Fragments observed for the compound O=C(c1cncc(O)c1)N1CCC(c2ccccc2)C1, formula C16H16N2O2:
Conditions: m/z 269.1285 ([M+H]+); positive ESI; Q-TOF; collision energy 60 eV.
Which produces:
DOMINANT [above 30% of base peak]:
91.0546 [C7H7+]	94.0292 [C5H4NO+]	95.0367 [C5H5NO+]	96.0445 [C5H6NO+]	124.0397 [C6H6NO2+]
INTERMEDIATE [5-30%]:
68.0496 [C4H6N+]	72.0447 [C3H6NO+]	77.0388 [C6H5+]	78.0340 [C5H4N+]	103.0547 [C8H7+]	115.0545 [C9H7+]	116.0615 [C9H8+]	117.0698 [C9H9+]	127.0550 [C10H7+]	128.0624 [C10H8+]	129.0700 [C10H9+]	131.0859 [C10H11+]
MINOR [below 5%]:
65.0390	67.0419 [C4H5N+]	69.0337 [C4H5O+]
CCS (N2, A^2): 166.2
